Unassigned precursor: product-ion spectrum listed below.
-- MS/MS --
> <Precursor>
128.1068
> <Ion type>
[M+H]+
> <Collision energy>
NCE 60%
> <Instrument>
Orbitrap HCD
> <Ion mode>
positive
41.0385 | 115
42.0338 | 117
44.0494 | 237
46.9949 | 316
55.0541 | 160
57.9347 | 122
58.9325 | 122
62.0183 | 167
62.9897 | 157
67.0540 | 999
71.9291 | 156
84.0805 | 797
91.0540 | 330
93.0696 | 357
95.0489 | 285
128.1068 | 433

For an [M+H]+ ion, the uncharged species has mass 128.1068 - 1.0073 = 127.0995 Da.
C7H13NO is the only composition matching at 5 ppm (delta -1.5 ppm, RDBE 2).
The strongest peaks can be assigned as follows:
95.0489 C6H7O+, loss of CH7N
93.0696 C7H9+, loss of H5NO
84.0805 C5H10N+, loss of C2H4O; tetrahydropyridinium (piperidine type)
67.0540 C5H7+, loss of C2H7NO
55.0541 C4H7+, loss of C3H7NO
44.0494 C2H6N+, loss of C5H8O
42.0338 C2H4N+, loss of C5H10O
41.0385 C3H5+, loss of C4H9NO
Which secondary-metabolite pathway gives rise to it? Alkaloids / Ornithine alkaloids / Tropane alkaloids
Identity: Nortropine, C7H13NO, structure OC1CC2CCC(C1)N2.
